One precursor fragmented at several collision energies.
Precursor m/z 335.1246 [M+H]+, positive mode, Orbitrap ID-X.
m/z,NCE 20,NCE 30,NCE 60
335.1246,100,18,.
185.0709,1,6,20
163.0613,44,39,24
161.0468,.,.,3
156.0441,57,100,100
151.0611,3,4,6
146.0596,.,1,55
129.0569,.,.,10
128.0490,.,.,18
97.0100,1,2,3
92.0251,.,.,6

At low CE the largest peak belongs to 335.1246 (C17H15N6O2+); by high CE, 156.0441 (C10H6NO+) is largest.
fragments: 185.0709 C11H9N2O+, 163.0613 C7H7N4O+, 156.0441 C10H6NO+, 129.0569 C9H7N+, 128.0490 C9H6N+
formula: C17H14N6O2
smiles: COc1ccc2nnc(CNC(=O)c3ccc4ncccc4c3)n2n1
